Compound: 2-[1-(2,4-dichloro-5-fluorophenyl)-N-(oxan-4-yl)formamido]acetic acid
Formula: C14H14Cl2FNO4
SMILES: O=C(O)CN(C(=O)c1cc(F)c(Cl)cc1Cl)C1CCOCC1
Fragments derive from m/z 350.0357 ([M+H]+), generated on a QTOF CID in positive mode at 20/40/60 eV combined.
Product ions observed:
67.0543 ... 3 <C5H7+>
83.0489 ... 3 <C5H7O+>
85.0646 ... 11 <C5H9O+>
114.0915 ... 6 <C6H12NO+>
127.9830 ... 3 <C6H2ClF+>
142.9453 ... 2 <C6HCl2+>
162.9515 ... 25 <C6H2Cl2F+>
190.9472 ... 100 <C7H2Cl2FO+>
219.9730 ... 4 <C8H5Cl2FNO+>
247.9678 ... 5 <C9H5Cl2FNO2+>
265.9783 ... 18 <C9H7Cl2FNO3+>
350.0368 ... 4 <C14H15Cl2FNO4+>
Collision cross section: 169.5
